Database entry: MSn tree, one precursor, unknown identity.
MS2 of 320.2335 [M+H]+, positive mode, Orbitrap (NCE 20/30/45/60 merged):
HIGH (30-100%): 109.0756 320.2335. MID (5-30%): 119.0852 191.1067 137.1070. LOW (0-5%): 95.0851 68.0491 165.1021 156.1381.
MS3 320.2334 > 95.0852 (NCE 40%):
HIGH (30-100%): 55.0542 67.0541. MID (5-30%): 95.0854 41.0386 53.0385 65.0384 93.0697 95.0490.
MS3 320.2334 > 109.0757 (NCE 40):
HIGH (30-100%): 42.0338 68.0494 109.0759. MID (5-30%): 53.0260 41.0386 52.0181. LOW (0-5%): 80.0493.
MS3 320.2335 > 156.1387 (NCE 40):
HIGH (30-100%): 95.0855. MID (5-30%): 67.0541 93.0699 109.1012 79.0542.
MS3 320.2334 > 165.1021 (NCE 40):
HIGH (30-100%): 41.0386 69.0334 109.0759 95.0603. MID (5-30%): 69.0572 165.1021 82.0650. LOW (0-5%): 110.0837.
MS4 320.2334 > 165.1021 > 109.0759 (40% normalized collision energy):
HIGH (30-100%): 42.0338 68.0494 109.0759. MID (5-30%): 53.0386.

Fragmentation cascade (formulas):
C18H30N3O2+ -(C11H19N3O2)-> C7H11+
C18H30N3O2+ -(C12H21NO2)-> C6H9N2+
C18H30N3O2+ -(C9H12N2O)-> C9H18NO+
C18H30N3O2+ -(C9H17NO)-> C9H13N2O+ -(C3H4O)-> C6H9N2+
1. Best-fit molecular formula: C18H29N3O2
2. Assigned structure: Cc1n[nH]c(C)c1CC(C)C(=O)NC1CCCC12CCOCC2
